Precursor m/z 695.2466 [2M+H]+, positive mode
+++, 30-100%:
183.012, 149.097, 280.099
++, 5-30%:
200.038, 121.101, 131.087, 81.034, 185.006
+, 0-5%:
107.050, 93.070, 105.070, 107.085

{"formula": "C18H21NO4S", "rdbe": "9", "smiles": "CC1CCN(C(=O)c2cccc(S(C)(=O)=O)c2)C(c2ccco2)C1", "instrument": "Bruker timsTOF Pro 2", "collision_energy": "60 eV", "ccs": "252.4"}
